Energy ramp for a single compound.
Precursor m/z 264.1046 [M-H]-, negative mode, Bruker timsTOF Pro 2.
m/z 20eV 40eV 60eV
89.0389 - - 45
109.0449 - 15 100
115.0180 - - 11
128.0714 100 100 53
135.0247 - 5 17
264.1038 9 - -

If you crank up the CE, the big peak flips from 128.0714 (C6H10NO2-) to 109.0449 (C7H6F-).
Formula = C14H16FNO3
Smiles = O=C(O)CC(NC(=O)Cc1cccc(F)c1)C1CC1
